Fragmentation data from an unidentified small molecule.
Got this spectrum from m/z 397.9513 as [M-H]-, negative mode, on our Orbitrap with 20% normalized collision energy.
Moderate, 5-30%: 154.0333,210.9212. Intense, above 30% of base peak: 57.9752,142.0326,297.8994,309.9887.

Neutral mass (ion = [M-H]-): 397.9513 + 1.0073 = 398.9586 Da.
Elemental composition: C15H14BrNO3S2, -3.2 ppm, RDBE 9.
Identify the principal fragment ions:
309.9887 C13H13BrNOS-, loss of C2O2S
297.8994 C10H5BrNOS2-, loss of C5H8O2
210.9212 C8H4BrS-, loss of C7H9NO3S
142.0326 C6H8NOS-, loss of C9H5BrO2S
57.9752 CNS-, loss of C14H13BrO3S
This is BH3I-1 (C15H14BrNO3S2): c1cc(C=C2SC(=S)N(C(C(=O)O)C(C)C)C2=O)ccc1Br
